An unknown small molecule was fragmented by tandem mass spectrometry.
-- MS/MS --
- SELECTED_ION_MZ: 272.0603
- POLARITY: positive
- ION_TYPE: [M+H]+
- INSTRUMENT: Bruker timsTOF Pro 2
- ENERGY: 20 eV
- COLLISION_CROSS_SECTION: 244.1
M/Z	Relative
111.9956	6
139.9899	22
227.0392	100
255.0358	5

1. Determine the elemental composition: C11H11ClFN3O2
2. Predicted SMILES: NC(=O)C1CC(F)CN1C(=O)c1ccc(Cl)cn1
3. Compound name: (2S,4R)-1-(5-chloropyridine-2-carbonyl)-4-fluoropyrrolidine-2-carboxamide
